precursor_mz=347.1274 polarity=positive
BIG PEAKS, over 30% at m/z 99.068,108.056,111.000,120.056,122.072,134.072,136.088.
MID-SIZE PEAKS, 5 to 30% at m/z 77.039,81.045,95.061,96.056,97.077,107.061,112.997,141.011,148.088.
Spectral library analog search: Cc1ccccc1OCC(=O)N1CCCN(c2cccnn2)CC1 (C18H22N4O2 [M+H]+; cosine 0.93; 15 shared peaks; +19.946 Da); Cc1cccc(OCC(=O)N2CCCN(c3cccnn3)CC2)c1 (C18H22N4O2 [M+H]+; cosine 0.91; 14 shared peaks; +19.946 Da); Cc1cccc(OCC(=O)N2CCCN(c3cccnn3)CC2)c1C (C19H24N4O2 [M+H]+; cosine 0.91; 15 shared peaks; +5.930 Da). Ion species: [M+H]+. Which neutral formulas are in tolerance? C17H19ClN4O2 (+1.4 ppm), C17H18F4O3 (+2.6 ppm), C10H24ClFN6S2 (+7.2 ppm), C18H22N2OS2 (+8.0 ppm), C8H20F2N8OS2 (+9.2 ppm); 88 CHNOPSFCl formulas within 10 ppm. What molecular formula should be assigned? C17H19ClN4O2. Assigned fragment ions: 136.088 C7H10N3+, 134.072 C7H8N3+, 120.056 C6H6N3+, 111.000 C6H4Cl+, 108.056 C5H6N3+. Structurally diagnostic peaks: 77.039 = phenyl. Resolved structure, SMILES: O=C(COc1cccc(Cl)c1)N1CCCN(c2cccnn2)CC1. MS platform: Bruker timsTOF Pro 2. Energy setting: 60 eV. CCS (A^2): 168.6.
